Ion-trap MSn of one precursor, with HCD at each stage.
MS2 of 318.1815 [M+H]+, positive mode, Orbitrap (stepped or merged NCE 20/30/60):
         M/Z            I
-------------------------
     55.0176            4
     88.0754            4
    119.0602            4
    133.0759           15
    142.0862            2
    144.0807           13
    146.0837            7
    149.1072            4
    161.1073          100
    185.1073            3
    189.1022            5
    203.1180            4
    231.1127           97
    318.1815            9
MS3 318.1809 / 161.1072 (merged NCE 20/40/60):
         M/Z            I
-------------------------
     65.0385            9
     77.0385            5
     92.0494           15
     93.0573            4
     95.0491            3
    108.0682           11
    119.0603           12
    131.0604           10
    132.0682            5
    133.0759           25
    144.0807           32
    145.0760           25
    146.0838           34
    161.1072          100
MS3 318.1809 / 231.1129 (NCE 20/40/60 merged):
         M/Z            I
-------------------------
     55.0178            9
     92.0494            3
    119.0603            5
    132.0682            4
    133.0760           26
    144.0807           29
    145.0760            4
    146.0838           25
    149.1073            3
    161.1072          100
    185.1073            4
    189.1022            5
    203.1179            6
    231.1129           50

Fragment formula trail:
C17H24N3O3+, minus C7H11NO3 gives C10H13N2+
C17H24N3O3+, minus C4H9NO gives C13H15N2O2+
Q: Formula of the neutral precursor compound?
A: C17H23N3O3
Q: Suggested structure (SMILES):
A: CC1(C)Nc2ccccc2N(CCC(=O)N2CCOCC2)C1=O
